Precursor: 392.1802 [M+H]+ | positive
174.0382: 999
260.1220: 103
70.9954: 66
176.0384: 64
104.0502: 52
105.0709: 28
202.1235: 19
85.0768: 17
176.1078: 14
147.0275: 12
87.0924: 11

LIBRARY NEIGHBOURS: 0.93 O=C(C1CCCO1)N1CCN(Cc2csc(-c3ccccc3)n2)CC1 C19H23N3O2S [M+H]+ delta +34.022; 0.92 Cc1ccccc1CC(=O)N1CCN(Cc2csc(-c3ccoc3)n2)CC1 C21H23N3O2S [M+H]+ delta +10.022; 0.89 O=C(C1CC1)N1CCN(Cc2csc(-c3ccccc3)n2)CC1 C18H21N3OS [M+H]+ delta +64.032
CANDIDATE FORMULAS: C22H30ClNOS (-1.9 ppm), C15H29F4N3S2 (-2.5 ppm), C23H25N3OS (+2.8 ppm), C18H31FNO3PS (-4.4 ppm), C19H31ClFNO2S (-4.8 ppm); 95 CHNOPSFCl formulas within 10 ppm
FORMULA: C23H25N3OS
FRAGMENTS: 260.1220 C14H18N3S+; 174.0382 C10H8NS+
NAME: 3-phenyl-1-{4-[(2-phenyl-1,3-thiazol-4-yl)methyl]piperazin-1-yl}propan-1-one
SMILES: O=C(CCc1ccccc1)N1CCN(Cc2csc(-c3ccccc3)n2)CC1
INSTRUMENT: Bruker timsTOF Pro 2
COLLISION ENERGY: 40 eV
CCS: 196.6
